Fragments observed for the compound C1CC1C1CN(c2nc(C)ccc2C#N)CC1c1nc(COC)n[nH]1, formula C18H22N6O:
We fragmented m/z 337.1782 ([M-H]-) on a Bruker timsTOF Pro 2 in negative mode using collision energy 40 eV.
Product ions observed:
90.0335[8] [C6H4N-]  106.0659[49] [C7H8N-]  132.0578[10] [C7H6N3-]  162.0691[16]  192.1148[100] [C10H14N3O-]  232.0879[7]  337.1762[11] [C18H21N6O-]
CCS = 200.0
